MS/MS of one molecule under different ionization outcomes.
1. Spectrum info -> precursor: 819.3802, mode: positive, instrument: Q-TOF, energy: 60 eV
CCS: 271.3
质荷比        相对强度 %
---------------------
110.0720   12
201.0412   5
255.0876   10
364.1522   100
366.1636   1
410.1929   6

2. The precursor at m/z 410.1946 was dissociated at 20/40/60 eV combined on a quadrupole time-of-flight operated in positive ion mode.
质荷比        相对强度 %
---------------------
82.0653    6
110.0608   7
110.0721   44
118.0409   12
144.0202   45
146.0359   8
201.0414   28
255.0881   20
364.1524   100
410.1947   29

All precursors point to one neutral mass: 409.1865 from 819.3802 as [2M+H]+, 409.1873 from 410.1946 as [M+H]+.
Formula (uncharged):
C20H23N7O3
Annotate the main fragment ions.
from the [2M+H]+ precursor, 410.1929 C20H24N7O3+, 364.1522 C18H18N7O2+, 255.0876 C13H11N4O2+, 201.0412 C9H5N4O2+, 110.0720 C5H8N3+
Suggested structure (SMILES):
CCOC(=O)c1cnn2c(C(=O)N3CCC(N(C)c4cccnn4)CC3)ccnc12
